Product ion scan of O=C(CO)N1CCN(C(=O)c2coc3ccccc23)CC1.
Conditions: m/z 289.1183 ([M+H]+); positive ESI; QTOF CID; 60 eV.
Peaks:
Minor, 0-5%: 63.023. Intermediate, 5-30%: 117.034 [C8H5O+]. Dominant, 30-100%: 89.039 [C7H5+]; 145.029 [C9H5O2+].
